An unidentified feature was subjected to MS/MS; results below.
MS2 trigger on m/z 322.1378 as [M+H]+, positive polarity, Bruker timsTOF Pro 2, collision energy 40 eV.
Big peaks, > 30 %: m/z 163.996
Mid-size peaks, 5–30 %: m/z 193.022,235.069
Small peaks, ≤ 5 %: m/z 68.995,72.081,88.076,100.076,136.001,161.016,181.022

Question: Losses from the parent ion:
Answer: C4H9NO (morpholine) to 235.069
Question: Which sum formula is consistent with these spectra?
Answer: C13H18F3N3O3
Question: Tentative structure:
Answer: CC(CNC(=O)c1conc1C(F)(F)F)CN1CCOCC1
Question: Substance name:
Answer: N-[2-methyl-3-(morpholin-4-yl)propyl]-3-(trifluoromethyl)-1,2-oxazole-4-carboxamide
